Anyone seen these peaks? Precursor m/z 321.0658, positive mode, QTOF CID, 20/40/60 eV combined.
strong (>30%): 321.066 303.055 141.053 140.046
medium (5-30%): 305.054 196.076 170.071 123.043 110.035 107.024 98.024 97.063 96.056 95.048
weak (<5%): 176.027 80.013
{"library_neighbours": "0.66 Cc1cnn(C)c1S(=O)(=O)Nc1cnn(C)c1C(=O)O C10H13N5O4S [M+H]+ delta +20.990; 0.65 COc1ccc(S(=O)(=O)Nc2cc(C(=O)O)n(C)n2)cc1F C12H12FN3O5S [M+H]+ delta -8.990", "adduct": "[M+H]+", "candidate_formulas": "C13H12N4O4S (+1.9 ppm), C11H14F2N4OS2 (+2.5 ppm), C8H19Cl2N4O3P (+4.2 ppm), C8H10F2N8O2S (-9.5 ppm); 87 CHNOPSFCl formulas within 10 ppm", "formula": "C13H12N4O4S", "precursor_ion": "C13H13N4O4S+", "rdbe": "10", "smiles": "c1ccc(S(=O)(=O)Nc2cc(C(=O)O)n(C)n2)c(C#N)c1C"}
